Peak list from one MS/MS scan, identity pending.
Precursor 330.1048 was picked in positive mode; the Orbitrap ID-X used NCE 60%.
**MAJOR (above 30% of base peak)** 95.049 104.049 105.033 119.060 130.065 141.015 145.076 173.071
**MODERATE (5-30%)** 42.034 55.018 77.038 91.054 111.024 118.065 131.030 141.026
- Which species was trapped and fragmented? [M+H]+
- From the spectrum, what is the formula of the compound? C17H13F2N3O2
- Report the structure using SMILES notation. O=C(NCCc1nnc(-c2ccccc2)o1)c1ccc(F)c(F)c1
